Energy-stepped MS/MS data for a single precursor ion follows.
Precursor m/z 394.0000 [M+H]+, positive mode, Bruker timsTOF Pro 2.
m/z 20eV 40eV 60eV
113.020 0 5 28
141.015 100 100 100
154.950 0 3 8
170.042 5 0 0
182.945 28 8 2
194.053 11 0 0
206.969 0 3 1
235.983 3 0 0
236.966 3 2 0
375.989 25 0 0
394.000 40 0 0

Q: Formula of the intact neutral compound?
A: C16H10BrF2N3O2
Q: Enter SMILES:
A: O=C(NCc1noc(-c2cccc(Br)c2)n1)c1c(F)cccc1F
